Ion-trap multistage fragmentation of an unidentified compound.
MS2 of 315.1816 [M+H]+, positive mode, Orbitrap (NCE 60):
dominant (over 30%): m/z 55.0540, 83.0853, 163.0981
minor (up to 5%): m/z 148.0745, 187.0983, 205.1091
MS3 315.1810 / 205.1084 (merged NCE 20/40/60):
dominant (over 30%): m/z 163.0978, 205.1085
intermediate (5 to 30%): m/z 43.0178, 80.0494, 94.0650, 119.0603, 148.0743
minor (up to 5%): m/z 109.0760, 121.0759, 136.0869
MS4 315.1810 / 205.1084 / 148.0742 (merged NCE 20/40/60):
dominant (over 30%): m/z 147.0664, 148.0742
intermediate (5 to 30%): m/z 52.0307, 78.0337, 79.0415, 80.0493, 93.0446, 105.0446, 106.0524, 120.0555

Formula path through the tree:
C17H23N4O2+, minus C7H10O gives C10H13N4O+
Q: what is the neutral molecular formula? C17H22N4O2. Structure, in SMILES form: Cc1cc(C)nc(NC(=O)C2CCCCC2)c1-c1noc(C)n1. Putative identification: N-[4,6-DIMETHYL-3-(5-METHYL-1,2,4-OXADIAZOL-3-YL)PYRIDIN-2-YL]CYCLOHEXANECARBOXAMIDE.
